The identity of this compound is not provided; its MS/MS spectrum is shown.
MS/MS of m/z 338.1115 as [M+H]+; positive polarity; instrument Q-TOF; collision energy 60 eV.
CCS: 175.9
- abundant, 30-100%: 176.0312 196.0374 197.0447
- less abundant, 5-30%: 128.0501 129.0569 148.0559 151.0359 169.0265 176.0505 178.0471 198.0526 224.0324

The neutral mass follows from [M+H]+ as 338.1115 - 1.0073 = 337.1042 Da.
Taking C16H14F3N3O2 from the 74 candidates at 10 ppm (+1.2 ppm error, RDBE 10).
Assigned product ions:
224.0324 C11H5F3NO+, loss of C5H10N2O
198.0526 C10H7F3N+, loss of C6H8N2O2
197.0447 C10H6F3N+, loss of C6H9N2O2
196.0374 C10H5F3N+, loss of C6H10N2O2
129.0569 C9H7N+, loss of C7H8F3N2O2
Fragment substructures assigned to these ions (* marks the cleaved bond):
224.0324 *C(=O)c1cnc2ccccc2c1C(F)(F)F
198.0526 *c1cnc2ccccc2c1C(F)(F)F
197.0447 *c1cnc2ccccc2c1C(F)(F)F
196.0374 *c1cnc2ccccc2c1C(F)(F)F
Structure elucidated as O=C(CNC(=O)c1cnc2ccccc2c1C(F)(F)F)NC1CC1; its formula is C16H14F3N3O2.
